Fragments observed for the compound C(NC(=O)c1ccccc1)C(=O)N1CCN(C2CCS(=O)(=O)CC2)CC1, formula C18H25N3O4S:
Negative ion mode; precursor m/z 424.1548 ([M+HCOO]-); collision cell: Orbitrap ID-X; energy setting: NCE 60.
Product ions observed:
{(44.998 1000)  (160.040 838)  (63.962 568)[O2S-]  (116.050 300)[C8H6N-]  (64.970 156)[HO2S-]  (177.066 82)[C9H9N2O2-]  (203.082 64)[C11H11N2O2-]  (245.128 50)[C14H17N2O2-]}
